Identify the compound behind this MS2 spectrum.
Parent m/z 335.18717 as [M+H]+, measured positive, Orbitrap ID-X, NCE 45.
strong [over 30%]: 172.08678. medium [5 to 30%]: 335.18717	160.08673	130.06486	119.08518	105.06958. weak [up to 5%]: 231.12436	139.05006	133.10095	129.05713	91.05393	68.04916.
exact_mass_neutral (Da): 334.1794
Write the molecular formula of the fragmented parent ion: C20H23N4O+
Peak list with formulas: 172.08678 C10H10N3+, 160.08673 C9H10N3+, 130.06486 C9H8N+, 119.08518 C9H11+, 105.06958 C8H9+, 91.05393 C7H7+
m/z 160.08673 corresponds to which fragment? C9H10N3+
Loss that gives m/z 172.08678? C10H13NO
Characteristic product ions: 91.05393 = benzyl/tropylium
Give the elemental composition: C20H22N4O
Rings/DBs: 12
Which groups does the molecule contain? amide; benzene ring; pyridine; pyrazole
Resolved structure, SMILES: CCC(C(=O)NCc1cc(-c2ccccn2)nn1C)c1ccccc1
